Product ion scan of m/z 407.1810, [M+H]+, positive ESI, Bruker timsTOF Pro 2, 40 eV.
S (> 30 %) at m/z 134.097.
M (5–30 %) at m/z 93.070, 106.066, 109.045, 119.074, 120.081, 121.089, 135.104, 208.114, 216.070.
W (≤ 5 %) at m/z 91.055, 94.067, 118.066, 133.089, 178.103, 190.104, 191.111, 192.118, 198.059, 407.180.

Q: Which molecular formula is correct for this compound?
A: C21H27FN2O3S
Q: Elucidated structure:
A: Cc1ccc(S(=O)(=O)N2CCC(CO)(Cc3ccc(F)cc3)C2)cc1N(C)C
Q: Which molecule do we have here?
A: {1-[3-(dimethylamino)-4-methylbenzenesulfonyl]-3-[(4-fluorophenyl)methyl]pyrrolidin-3-yl}methanol
